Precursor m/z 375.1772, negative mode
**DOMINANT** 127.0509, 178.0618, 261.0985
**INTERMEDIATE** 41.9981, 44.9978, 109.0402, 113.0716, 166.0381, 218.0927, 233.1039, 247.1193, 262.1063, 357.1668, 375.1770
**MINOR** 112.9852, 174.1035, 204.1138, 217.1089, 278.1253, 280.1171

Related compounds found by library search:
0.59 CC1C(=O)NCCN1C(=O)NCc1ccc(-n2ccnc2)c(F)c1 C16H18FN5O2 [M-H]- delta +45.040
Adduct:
[M-H]-
Possible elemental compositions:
C11H25N10O3P (-1.0 ppm), C10H29N6O7P (+2.5 ppm), C17H24N6O4 (-3.8 ppm), C20H26ClFN4 (+3.9 ppm), C15H31F2O6P (+4.9 ppm); 38 CHNOPSFCl formulas within 5 ppm
State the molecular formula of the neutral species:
C17H24N6O4
DBE:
9
Identify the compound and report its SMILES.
Cn1cncc1CC(NC(=O)C1CCC(=O)N1)C(=O)N1CCCC1C(N)=O
Which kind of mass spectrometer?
Orbitrap ID-X
Energy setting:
NCE 30
